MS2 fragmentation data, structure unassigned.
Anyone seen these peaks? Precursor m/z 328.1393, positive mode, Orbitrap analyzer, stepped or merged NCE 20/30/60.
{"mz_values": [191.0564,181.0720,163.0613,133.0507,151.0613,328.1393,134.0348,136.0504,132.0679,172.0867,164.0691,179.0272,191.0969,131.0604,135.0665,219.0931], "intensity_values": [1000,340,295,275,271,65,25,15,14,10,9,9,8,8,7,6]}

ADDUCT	[M+H]+
FORMULA	C16H17N5O3
SMILES	CCOc1ccccc1NC(=O)Cn1cnc2c(cnn2C)c1=O
NAME	N-(2-ethoxyphenyl)-2-(1-methyl-4-oxo-1,4-dihydro-5H-pyrazolo[3,4-d]pyrimidin-5-yl)acetamide
